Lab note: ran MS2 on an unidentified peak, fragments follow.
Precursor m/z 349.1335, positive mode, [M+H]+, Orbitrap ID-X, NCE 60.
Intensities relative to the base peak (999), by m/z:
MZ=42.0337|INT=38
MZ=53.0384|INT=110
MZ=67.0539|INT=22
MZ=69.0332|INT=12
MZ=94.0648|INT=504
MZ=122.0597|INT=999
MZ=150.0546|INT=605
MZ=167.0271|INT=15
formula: C16H20N4O3S
smiles: Cc1nc(C2CC2)oc1C(=O)Nc1nc(CN2CCOCC2)cs1
